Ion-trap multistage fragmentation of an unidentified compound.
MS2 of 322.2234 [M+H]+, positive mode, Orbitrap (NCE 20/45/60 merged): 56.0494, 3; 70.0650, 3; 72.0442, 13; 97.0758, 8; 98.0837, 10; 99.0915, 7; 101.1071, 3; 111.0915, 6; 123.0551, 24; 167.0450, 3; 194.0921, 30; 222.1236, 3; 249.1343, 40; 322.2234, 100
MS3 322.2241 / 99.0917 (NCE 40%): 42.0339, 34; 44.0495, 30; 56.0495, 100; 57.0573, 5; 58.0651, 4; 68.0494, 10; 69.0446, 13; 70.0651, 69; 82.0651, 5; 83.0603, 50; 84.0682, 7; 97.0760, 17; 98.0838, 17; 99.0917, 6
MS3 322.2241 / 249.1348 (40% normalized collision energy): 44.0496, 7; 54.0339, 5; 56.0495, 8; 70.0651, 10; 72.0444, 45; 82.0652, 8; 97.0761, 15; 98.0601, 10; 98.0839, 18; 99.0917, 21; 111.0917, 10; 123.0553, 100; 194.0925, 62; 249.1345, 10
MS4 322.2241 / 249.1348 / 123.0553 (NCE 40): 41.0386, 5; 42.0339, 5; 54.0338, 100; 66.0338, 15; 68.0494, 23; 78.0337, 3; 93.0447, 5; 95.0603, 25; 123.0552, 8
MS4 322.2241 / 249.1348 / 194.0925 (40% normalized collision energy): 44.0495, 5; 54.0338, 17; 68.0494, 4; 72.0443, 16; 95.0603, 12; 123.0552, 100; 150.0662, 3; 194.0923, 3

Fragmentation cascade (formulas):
C16H28N5O2+, minus C11H17N3O2 gives C5H11N2+
C16H28N5O2+, minus C4H11N gives C12H17N4O2+, minus C6H10N2O gives C6H7N2O+
C16H28N5O2+, minus C4H11N gives C12H17N4O2+, minus C3H5N gives C9H12N3O2+
1. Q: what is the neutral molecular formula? C16H27N5O2
2. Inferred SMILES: Cc1cc(C(=O)N2CCN(C)CC2)nn1CC(=O)NCC(C)C
